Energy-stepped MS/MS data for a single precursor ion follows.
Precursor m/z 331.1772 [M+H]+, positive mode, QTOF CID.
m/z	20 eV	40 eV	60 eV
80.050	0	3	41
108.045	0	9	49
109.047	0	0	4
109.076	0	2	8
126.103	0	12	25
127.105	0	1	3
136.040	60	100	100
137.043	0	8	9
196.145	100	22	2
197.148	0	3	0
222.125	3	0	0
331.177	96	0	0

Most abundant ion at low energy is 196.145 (C10H18N3O+); at high energy it is 136.040 (C7H6NO2+).
Fragments	196.145 C10H18N3O+; 136.040 C7H6NO2+; 126.103 C6H12N3+; 108.045 C6H6NO+; 80.050 C5H6N+
Formula	C17H22N4O3
Smiles	Cc1ccc(C(=O)N2CCCC(c3noc(C(C)C)n3)C2)c(=O)[nH]1
